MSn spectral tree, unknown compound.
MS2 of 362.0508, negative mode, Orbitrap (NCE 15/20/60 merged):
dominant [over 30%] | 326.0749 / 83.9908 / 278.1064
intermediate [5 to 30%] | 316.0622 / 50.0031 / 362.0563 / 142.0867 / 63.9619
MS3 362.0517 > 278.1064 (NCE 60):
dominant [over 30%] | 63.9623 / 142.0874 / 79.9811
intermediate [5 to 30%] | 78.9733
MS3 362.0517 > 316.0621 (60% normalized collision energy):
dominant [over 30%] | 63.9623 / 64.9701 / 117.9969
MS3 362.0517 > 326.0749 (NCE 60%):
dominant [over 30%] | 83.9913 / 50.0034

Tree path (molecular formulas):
C12H17ClN5O2S2- -(CH2S)-> C11H15ClN5O2S-
C12H17ClN5O2S2- -(ClH)-> C12H16N5O2S2-
1. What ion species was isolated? [M+Cl]-
2. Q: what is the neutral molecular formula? C12H17N5O2S2
3. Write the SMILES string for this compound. COCCc1nsc(NC(C)CNC(=O)c2ccsn2)n1
